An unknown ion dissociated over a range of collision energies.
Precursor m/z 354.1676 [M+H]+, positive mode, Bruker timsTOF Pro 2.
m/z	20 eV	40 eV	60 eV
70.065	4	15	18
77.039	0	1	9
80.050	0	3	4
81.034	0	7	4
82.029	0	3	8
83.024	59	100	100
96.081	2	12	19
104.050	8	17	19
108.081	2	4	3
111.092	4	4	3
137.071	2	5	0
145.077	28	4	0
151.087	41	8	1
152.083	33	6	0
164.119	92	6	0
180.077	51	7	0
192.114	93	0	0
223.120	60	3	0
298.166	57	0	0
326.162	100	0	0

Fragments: 192.114 C10H14N3O+; 180.077 C8H10N3O2+; 164.119 C9H14N3+; 152.083 C7H10N3O+; 104.050 C7H6N+; 96.081 C6H10N+; 83.024 C3H3N2O+; 70.065 C4H8N+
Formula: C17H19N7O2
Smiles: Cc1noc(C2CCCN2C(=O)C(C)n2nnc(-c3ccccc3)n2)n1
